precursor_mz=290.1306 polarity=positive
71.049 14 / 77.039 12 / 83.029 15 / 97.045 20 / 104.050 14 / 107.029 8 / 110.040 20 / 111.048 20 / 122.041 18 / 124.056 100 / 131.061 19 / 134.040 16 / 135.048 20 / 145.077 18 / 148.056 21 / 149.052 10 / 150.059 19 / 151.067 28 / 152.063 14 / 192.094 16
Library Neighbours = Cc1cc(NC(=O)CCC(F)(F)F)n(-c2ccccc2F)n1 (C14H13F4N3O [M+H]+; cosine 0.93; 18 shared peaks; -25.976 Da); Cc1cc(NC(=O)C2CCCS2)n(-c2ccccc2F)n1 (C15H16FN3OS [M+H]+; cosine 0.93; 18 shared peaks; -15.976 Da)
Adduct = [M+H]+
Formula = C15H16FN3O2
Fragments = 192.094 C10H11FN3+, 97.045 C6H6F+, 77.039 C6H5+, 71.049 C4H7O+
Smiles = Cc1cc(NC(=O)C2CCCO2)n(-c2ccccc2F)n1
Instrument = Bruker timsTOF Pro 2
Collision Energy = 60 eV
Ccs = 163.3
